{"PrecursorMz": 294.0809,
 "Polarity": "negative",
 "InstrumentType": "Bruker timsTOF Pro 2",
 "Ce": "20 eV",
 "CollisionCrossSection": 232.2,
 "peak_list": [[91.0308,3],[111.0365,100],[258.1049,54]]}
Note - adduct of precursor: [M+Cl]-
Neutral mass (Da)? 259.1121
Which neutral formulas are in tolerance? C14H14FN3O (-2.3 ppm), C9H17N5O2S (+4.6 ppm), C8H19ClFN3O3 (+6.2 ppm); 14 CHNOPSFCl formulas within 10 ppm
Formula: C14H14FN3O
Propose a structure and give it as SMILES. CC(NC(=O)Nc1ccncc1F)c1ccccc1
